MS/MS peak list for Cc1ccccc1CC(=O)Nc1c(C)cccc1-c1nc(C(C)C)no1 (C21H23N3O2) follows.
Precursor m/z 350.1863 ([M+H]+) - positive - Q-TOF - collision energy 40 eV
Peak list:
- INTENSE [over 30%]: 105.0701 [C8H9+]; 134.0602 [C8H8NO+]
- MODERATE [5 to 30%]: 121.0761; 133.0764 [C8H9N2+]; 149.0713; 175.1237 [C11H15N2+]; 218.1288 [C12H16N3O+]
- FAINT [up to 5%]: 77.0387 [C6H5+]; 79.0543 [C6H7+]; 103.0543 [C8H7+]; 132.0448 [C8H6NO+]
Ion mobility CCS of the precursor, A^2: 180.8
